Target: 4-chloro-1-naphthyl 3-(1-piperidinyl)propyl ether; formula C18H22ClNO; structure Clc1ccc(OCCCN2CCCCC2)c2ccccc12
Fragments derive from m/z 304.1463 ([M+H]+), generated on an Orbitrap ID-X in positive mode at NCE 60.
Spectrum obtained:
**Small peaks** 126.1273, 184.0880
**Mid-size peaks** 70.0648, 84.0804
**Big peaks** 98.0960
